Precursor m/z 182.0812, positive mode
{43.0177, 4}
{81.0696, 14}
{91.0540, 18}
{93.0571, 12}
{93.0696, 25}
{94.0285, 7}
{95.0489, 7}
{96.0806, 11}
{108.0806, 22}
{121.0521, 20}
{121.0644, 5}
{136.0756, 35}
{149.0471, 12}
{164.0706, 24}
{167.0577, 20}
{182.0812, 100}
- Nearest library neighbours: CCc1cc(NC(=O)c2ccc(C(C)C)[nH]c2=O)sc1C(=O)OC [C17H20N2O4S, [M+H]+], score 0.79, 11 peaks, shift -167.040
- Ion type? [M+H]+
- Candidate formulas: C9H11NO3 (+0.2 ppm), C7H13F2NS (+1.4 ppm), C4H12ClN5O (+4.9 ppm)
- Molecular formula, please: C9H11NO3
- Main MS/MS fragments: 164.0706 C9H10NO2+, 136.0756 C8H10NO+, 108.0806 C7H10N+
- Can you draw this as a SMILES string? CC(C)c1ccc(C(=O)O)c(=O)[nH]1
- Instrument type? Orbitrap ID-X
- CE: NCE 45%
